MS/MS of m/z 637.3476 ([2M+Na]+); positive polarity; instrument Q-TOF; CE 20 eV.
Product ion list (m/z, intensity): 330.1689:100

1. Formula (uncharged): C17H25NO4
2. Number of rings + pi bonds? 6
